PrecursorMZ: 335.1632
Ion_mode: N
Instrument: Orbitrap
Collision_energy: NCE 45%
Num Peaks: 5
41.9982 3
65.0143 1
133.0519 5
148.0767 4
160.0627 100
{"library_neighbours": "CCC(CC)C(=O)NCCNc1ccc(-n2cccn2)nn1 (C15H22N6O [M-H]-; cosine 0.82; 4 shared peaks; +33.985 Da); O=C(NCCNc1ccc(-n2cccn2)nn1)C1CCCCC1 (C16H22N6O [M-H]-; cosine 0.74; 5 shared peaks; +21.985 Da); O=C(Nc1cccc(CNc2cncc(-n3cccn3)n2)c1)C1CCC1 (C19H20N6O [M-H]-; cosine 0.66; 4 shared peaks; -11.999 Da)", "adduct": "[M-H]-", "neutral_mass": "336.1699", "candidate_formulas": "C16H29ClO5 (+0.4 ppm), C18H20N6O (+1.8 ppm), C17H33ClS2 (-2.2 ppm), C23H22F2 (+4.5 ppm); 22 CHNOPSFCl formulas within 5 ppm", "formula": "C18H20N6O", "precursor_ion": "C18H19N6O-", "fragments": "160.0627 C7H6N5-; 148.0767 C9H10NO-; 133.0519 C6H5N4-; 41.9982 CNO-", "diagnostic_ions": "41.9982 = cyanate", "smiles": "CCc1ccc(C(=O)NCCNc2cc(-n3cccn3)ncn2)cc1"}
